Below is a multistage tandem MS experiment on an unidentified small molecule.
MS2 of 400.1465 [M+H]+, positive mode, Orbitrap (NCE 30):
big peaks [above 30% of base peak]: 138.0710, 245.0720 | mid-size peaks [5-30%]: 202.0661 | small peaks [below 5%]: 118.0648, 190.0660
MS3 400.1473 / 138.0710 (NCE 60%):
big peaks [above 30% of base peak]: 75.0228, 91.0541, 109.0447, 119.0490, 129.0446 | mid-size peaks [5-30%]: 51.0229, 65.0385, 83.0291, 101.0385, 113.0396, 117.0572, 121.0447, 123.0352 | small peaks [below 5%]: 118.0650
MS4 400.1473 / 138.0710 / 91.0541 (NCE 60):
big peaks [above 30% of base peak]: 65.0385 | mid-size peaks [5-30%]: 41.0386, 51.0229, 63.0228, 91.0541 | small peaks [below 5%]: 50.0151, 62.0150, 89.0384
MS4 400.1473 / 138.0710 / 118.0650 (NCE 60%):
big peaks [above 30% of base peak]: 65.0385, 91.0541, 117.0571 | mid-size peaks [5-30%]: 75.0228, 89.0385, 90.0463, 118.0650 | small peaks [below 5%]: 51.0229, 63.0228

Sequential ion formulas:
C21H20F2N3O3+, minus C13H11FN2O3 gives C8H9FN+, minus CH2FN gives C7H7+
C21H20F2N3O3+, minus C13H11FN2O3 gives C8H9FN+, minus FH gives C8H8N+
formula: C21H19F2N3O3
smiles: O=C(NCc1ccc(Oc2cccnc2)c(F)c1)NCC(O)c1ccc(F)cc1
